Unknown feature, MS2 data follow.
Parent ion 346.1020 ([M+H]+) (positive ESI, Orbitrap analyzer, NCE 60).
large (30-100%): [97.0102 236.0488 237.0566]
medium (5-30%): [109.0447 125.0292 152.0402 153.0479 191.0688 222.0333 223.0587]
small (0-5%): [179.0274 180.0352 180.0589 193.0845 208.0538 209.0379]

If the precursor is [M+H]+, then M = 346.1020 - 1.0073 = 345.0947 Da.
Elemental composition C17H16FN3O2S (0.0 ppm, RDBE 11), picked from 42 formulas within 5 ppm.
The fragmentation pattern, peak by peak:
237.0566 C10H11N3O2S+, loss of C7H6F
236.0488 C10H10N3O2S+, loss of C7H7F
222.0333 C9H8N3O2S+, loss of C8H9F
208.0538 C9H10N3OS+, loss of C8H7FO
191.0688 C9H9N3O2+, loss of C8H8FS
109.0447 C7H6F+, loss of C10H11N3O2S; fluorobenzyl
Fragments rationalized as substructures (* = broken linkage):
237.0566 *Sc1c(C)cnc2c1c(=O)n(C)c(=O)n2C
236.0488 *Sc1c(C)cnc2c1c(=O)n(C)c(=O)n2C
109.0447 *Cc1ccccc1F
Note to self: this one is c1(C)cnc2c(c1SCc1ccccc1F)c(=O)n(C)c(=O)n2C, C17H16FN3O2S.
